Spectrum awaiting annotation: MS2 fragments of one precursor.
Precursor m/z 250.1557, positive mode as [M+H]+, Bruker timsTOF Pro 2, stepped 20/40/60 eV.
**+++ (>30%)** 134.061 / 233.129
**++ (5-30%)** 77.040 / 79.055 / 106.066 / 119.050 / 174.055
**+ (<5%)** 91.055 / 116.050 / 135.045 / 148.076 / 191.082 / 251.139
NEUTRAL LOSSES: H3N (ammonia) to 233.129
FORMULA: C13H19N3O2
SMILES: CC(C)NC(=O)N(C)Cc1cccc(C(N)=O)c1
